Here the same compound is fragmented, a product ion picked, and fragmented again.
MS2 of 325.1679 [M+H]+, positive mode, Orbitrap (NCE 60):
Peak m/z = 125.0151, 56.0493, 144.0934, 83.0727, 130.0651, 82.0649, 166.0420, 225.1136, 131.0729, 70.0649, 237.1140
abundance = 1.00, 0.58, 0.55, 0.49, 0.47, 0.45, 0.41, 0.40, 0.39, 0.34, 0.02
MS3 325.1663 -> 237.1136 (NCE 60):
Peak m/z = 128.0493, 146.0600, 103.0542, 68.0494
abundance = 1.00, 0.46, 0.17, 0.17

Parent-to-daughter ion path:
C17H26ClN2O2+ -(C4H8O2)-> C13H18ClN2+
formula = C17H25ClN2O2
smiles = CC(C)CNC(=O)N1CCC(C(O)c2ccc(Cl)cc2)CC1
